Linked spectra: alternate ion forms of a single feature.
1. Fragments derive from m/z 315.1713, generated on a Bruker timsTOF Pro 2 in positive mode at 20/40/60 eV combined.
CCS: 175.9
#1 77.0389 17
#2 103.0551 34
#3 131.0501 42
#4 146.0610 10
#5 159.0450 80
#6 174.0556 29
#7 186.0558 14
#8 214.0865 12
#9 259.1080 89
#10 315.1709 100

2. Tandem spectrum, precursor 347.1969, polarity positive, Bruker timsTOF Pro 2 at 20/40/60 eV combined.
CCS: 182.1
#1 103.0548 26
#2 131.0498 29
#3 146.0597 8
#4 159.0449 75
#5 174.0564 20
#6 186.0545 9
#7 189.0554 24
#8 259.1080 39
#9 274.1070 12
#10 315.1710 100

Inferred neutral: 346.1902 from 315.1713 as [M+H-CH3OH]+; 346.1896 from 347.1969 as [M+H]+
formula: C19H26N2O4
fragments: from the [M+H]+ precursor, 315.1710 C18H23N2O3+, 259.1080 C14H15N2O3+, 159.0449 C10H7O2+, 131.0498 C9H7O+, 103.0548 C8H7+
smiles: CCN(CC(=O)NC(C)(C)C)C(=O)c1oc2ccccc2c1COC
